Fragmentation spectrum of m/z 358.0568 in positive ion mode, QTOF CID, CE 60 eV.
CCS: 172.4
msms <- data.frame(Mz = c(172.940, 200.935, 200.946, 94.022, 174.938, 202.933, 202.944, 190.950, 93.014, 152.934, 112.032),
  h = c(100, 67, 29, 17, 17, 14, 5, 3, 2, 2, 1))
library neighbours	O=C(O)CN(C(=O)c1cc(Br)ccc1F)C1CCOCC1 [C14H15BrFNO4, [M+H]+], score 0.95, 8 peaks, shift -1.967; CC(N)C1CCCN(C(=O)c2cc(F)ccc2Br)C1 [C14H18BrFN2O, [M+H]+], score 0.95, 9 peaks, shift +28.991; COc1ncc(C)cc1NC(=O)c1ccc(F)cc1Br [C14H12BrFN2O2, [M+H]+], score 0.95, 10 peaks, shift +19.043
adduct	[M+H]+
formula	C14H17BrFN3O2
smiles	CCNC(=O)N1CCN(C(=O)c2ccc(Br)c(F)c2)CC1
name	4-(4-bromo-3-fluorobenzoyl)-N-ethylpiperazine-1-carboxamide
